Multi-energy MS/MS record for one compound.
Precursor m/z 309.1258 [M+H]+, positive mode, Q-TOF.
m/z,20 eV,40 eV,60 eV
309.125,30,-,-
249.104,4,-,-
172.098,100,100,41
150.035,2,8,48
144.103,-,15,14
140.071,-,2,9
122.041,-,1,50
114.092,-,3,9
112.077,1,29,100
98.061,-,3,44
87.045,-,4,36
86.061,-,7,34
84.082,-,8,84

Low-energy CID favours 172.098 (C8H14NO3+), whereas high-energy CID favours 112.077 (C6H10NO+).
Q: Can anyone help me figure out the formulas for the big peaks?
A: 172.098 C8H14NO3+; 150.035 C8H5FNO+; 144.103 C7H14NO2+; 122.041 C7H5FN+; 112.077 C6H10NO+; 98.061 C5H8NO+; 87.045 C4H7O2+; 86.061 C4H8NO+
Q: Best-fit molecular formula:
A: C15H17FN2O4
Q: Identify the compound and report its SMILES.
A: O(C)C(=O)C1CN(Cc2nc3ccc(F)cc3o2)CC(C)O1
